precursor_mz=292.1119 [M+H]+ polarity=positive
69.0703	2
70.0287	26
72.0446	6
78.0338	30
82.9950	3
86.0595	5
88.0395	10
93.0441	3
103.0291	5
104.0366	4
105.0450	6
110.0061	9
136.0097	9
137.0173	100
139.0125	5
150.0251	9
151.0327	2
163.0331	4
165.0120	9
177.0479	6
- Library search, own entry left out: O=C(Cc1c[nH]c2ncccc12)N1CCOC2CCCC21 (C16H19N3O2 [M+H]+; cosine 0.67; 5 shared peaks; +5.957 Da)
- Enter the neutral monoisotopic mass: 291.1041
- Which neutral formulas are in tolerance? C14H17N3O2S (+1.6 ppm), C12H19FNO4P (+3.6 ppm), C11H21ClF3NS (+3.7 ppm); 36 CHNOPSFCl formulas within 10 ppm
- What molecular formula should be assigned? C14H17N3O2S
- Formula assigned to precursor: C14H18N3O2S+
- Assigned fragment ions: 137.0173 C6H5N2S+; 78.0338 C5H4N+; 70.0287 C3H4NO+
- What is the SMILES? CCC1(C)COCCN1C(=O)c1nc2cnccc2s1
- Instrument: Bruker timsTOF Pro 2
- CE: 60 eV
- CCS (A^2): 172.0
